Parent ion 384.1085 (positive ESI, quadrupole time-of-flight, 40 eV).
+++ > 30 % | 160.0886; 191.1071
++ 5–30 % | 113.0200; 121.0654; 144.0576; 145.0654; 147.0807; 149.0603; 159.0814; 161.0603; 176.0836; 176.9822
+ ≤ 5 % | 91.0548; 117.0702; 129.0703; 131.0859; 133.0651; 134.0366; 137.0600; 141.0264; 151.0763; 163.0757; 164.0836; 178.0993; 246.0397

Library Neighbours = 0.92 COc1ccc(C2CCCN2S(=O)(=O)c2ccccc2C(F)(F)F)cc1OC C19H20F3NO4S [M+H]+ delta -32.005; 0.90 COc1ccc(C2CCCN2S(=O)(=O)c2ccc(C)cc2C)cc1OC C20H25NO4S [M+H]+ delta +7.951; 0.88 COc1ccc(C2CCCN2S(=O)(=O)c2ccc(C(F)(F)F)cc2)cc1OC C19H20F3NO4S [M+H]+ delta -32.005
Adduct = [M+H]+
Formula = C18H19F2NO4S
Fragments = 191.1071 C12H15O2+; 176.9822 C6H3F2O2S+; 160.0886 C11H12O+
Smiles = COc1ccc(C2CCCN2S(=O)(=O)c2ccc(F)c(F)c2)cc1OC
